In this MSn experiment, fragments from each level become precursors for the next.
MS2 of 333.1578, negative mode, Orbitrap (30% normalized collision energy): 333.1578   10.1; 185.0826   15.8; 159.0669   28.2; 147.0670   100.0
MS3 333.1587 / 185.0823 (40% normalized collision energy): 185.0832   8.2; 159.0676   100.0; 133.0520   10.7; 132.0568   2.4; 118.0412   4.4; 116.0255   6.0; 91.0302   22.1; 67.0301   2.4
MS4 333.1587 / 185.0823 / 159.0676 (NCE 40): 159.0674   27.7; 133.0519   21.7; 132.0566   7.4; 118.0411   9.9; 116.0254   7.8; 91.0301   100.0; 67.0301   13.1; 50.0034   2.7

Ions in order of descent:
C17H17N8-, minus C7H8N4 gives C10H9N4-, minus C2H2 gives C8H7N4-
Precursor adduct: [M-H]-
What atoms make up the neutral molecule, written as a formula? C17H18N8
Output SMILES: Cc1cc(N2CCN(c3ncnc4cc[nH]c34)CC2)n2nccc2n1
